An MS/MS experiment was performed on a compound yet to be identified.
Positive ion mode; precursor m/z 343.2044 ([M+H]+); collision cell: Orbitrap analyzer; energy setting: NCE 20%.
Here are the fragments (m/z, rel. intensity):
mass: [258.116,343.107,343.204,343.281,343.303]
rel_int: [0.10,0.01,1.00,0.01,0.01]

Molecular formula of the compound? C17H30N2O3S. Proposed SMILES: O=C(CC1CCCS(=O)(=O)C1)N1CCCC1CN1CCCCC1.
